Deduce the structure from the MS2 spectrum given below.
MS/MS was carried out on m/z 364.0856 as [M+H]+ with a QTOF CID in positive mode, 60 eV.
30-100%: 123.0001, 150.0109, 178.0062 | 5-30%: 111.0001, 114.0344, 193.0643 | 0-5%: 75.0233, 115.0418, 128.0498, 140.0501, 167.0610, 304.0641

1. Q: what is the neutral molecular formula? C20H14ClN3O2
2. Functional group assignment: amide, benzene ring, pyridine, aryl chloride
3. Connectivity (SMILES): c1ccc(NC(=O)c2c(-c3ccccc3Cl)noc2C)c2ncccc12
